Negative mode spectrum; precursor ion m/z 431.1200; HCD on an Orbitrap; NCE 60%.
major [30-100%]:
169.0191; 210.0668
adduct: [M-H]-
candidate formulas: C22H25ClN2O3S (-0.4 ppm), C15H24F4N4O2S2 (-0.9 ppm), C13H25ClN4O10 (+3.1 ppm); 124 CHNOPSFCl formulas within 5 ppm
formula: C22H25ClN2O3S
rdbe: 11
